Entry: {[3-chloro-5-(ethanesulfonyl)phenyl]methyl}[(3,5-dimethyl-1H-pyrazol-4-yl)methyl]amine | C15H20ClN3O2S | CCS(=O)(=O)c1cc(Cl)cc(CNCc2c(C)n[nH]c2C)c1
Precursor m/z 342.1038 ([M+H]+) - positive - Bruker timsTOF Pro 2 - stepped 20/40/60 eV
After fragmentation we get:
(342.104 1000) (C15H21ClN3O2S+);(109.076 676) (C6H9N2+);(97.076 249) (C5H9N2+);(82.066 189);(217.009 144) (C9H10ClO2S+);(188.978 35) (C7H6ClO2S+);(246.036 32) (C10H13ClNO2S+);(125.015 32) (C7H6Cl+);(124.008 21) (C7H5Cl+)
Collision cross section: 169.8
